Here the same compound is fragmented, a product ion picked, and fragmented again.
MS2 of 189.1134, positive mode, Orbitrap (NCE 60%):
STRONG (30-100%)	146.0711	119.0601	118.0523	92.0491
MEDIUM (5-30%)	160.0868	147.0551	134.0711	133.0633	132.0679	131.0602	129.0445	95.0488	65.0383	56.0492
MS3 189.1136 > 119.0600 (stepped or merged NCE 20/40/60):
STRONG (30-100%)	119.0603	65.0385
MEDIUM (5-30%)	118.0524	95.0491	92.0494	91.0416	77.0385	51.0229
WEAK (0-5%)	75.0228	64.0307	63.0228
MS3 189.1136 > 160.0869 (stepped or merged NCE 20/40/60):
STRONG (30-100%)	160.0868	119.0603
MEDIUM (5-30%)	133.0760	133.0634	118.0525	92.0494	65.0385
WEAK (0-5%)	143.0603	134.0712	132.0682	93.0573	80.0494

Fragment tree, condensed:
C10H13N4+ -(C3H6N2)-> C7H7N2+
C10H13N4+ -(CH3N)-> C9H10N3+
adduct	[M+H]+
formula	C10H12N4
smiles	NC1CN(c2nc3ccccc3[nH]2)C1
